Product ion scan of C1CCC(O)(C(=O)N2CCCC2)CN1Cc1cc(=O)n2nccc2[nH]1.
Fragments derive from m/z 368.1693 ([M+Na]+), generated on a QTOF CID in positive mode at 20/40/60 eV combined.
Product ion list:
LARGE [> 30 %] | 269.1007 [C12H14N4NaO2+], 368.1694 [C17H23N5NaO3+]
MEDIUM [5–30 %] | 170.0324 [C7H5N3NaO+], 171.0426
SMALL [≤ 5 %] | 104.0613, 251.0913 [C12H12N4NaO+], 270.1162, 279.0783
Ion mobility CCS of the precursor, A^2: 194.8
